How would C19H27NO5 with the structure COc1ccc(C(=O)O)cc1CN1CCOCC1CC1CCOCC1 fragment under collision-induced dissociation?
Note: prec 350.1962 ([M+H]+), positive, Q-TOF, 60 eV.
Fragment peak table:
165.055(6)
163.051(2)
135.044(68)
117.034(4)
107.049(100)
91.055(11)
89.039(8)
79.055(19)
77.039(40)
